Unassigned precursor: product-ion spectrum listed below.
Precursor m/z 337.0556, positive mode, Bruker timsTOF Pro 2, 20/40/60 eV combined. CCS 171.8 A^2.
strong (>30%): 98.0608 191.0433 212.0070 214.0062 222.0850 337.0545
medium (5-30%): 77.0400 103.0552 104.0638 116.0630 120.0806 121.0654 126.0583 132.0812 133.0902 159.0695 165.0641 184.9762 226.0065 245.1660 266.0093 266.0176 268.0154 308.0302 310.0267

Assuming [M+H]+, what neutral mass results? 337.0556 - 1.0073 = 336.0483 Da.
The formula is C15H17BrN2O2 (+2.9 ppm, RDBE 8).
Interpretation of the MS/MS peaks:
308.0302 C14H15BrNO2+, loss of CH3N
266.0176 C12H13BrNO+, loss of C3H5NO
212.0070 C9H11BrN+, loss of C6H7NO2
159.0695 C10H9NO+, loss of C5H9BrNO
132.0812 C9H10N+, loss of C6H8BrNO2
121.0654 C8H9O+, loss of C7H9BrN2O
116.0630 C9H8+, loss of C6H10BrN2O2
103.0552 C8H7+, loss of C7H11BrN2O2
98.0608 C5H8NO+, loss of C10H10BrNO
Structural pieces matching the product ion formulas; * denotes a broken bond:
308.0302 *C(=O)CCC(*)C(=O)N1CCc2c(Br)cccc2C1
212.0070 *N1CCc2c(Br)cccc2C1
159.0695 *C(=O)N1CCc2c(*)cccc2C1
132.0812 *c1cccc2c1CCN(*)C2
Compound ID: 5-(5-bromo-1,2,3,4-tetrahydroisoquinoline-2-carbonyl)piperidin-2-one; molecular formula C15H17BrN2O2; SMILES O=C1CCC(C(=O)N2CCc3c(Br)cccc3C2)CN1
FYI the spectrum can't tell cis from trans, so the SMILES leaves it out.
